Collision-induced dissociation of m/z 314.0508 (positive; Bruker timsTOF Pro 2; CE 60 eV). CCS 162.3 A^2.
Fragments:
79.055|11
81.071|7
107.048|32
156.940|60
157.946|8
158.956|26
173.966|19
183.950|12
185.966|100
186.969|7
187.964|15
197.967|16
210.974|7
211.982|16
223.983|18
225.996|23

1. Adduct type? [M+H]+
2. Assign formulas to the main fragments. 185.966 C5H5BrN3+, 173.966 C4H5BrN3+, 158.956 C4H4BrN2+, 156.940 C4H2BrN2+, 107.048 C7H7O+
3. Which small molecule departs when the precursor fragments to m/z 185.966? C7H12O2
4. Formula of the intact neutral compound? C12H16BrN3O2
5. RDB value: 6
6. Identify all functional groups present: ester; methoxy; aniline nitrogen; piperidine; pyrimidine; aryl bromide
7. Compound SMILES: C1(C)CN(c2ncc(Br)cn2)CCC1C(=O)OC
